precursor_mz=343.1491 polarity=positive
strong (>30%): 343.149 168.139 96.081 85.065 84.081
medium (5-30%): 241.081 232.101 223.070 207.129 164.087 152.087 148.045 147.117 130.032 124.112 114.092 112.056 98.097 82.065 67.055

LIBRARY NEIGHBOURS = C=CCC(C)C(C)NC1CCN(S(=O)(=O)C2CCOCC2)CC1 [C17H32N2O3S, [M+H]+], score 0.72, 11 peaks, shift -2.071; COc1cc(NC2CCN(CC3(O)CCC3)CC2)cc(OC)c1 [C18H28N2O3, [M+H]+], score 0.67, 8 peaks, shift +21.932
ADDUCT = [M+H]+
CANDIDATE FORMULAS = C16H23FN2O3S (+1.4 ppm), C27H18 (+2.8 ppm), C9H20F2N8O2S (+5.9 ppm), C9H24ClN8O2P (-8.8 ppm); 64 CHNOPSFCl formulas within 10 ppm
FORMULA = C16H23FN2O3S
RDBE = 6
SMILES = O=S(=O)(C1CCOCC1)N1CCC(Nc2ccccc2F)CC1
INSTRUMENT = Bruker timsTOF Pro 2
COLLISION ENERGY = 20/40/60 eV combined
CCS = 175.5
